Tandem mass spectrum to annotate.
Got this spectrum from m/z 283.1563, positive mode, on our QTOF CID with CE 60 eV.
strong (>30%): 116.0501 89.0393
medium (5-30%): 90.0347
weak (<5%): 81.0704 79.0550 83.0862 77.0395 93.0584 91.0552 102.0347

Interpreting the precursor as [M+H]+ gives M = 283.1563 - 1.0073, i.e. 282.1490 Da.
For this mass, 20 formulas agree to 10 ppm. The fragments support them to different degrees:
C13H19FN4O2 -0.6 ppm, 100%
C16H18N4O +3.4 ppm, 100%
C9H15FN10 +8.9 ppm, 100%
Fragment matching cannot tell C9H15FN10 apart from C16H18N4O; the correct formula is C16H18N4O (+3.4 ppm, RDBE 10).
Product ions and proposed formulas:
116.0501 C8H6N+, loss of C8H13N3O
89.0393 C7H5+, loss of C9H14N4O
Fragments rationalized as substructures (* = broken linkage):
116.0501 *Cc1cccc(C#N)c1
89.0393 *Cc1cccc(*)c1
Output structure N#Cc1cccc(CNc2nnc(C3CCCCC3)o2)c1, formula C16H18N4O.
